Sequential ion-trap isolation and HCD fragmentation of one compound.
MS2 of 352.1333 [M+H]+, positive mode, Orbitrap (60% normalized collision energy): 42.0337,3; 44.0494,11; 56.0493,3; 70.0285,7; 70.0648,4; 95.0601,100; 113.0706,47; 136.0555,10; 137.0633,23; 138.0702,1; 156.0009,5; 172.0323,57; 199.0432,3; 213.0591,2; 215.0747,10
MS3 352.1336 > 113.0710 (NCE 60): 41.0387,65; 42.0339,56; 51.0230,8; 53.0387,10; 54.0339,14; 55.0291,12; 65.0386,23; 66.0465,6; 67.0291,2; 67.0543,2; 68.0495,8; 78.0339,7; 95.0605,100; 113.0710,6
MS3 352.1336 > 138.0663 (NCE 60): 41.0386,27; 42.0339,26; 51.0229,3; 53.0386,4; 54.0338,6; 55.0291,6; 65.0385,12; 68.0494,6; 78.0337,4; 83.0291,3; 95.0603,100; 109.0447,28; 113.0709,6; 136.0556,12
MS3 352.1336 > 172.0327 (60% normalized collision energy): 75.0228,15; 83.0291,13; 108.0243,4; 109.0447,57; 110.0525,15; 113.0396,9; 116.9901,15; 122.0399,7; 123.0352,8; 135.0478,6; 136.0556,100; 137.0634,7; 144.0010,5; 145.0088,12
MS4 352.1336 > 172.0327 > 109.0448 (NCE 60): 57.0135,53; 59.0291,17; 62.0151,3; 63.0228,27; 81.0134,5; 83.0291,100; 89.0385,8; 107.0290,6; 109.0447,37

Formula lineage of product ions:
C16H20ClFN5O+ -(C11H11ClFN3)-> C5H9N2O+
C16H20ClFN5O+ -(C10H12ClFN2)-> C6H8N3O+
C16H20ClFN5O+ -(C8H12N4O)-> C8H8ClFN+
{"formula": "C16H19ClFN5O", "smiles": "Cc1cc(CNC(=O)N2CCN(c3ccc(F)cc3Cl)CC2)n[nH]1"}
